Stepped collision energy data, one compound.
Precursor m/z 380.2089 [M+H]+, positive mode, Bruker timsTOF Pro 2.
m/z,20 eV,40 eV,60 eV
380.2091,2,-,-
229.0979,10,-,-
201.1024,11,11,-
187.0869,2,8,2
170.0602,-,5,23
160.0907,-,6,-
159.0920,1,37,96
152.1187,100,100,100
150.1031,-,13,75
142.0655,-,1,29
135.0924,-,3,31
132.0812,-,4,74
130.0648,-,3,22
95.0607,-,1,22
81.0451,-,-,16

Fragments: 201.1024 C12H13N2O+; 170.0602 C11H8NO+; 159.0920 C10H11N2+; 152.1187 C8H14N3+; 150.1031 C8H12N3+; 142.0655 C10H8N+; 135.0924 C8H11N2+; 132.0812 C9H10N+
Formula: C21H25N5O2
Smiles: CC(=O)NC(Cc1c[nH]c2ccccc12)C(=O)N1CCC(c2ccn[nH]2)CC1
